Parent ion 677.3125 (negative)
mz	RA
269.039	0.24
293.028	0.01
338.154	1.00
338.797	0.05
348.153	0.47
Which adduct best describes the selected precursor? [2M-H]-. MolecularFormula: C19H21N3O3. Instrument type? Bruker timsTOF Pro 2. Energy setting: 20 eV. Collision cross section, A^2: 267.7.
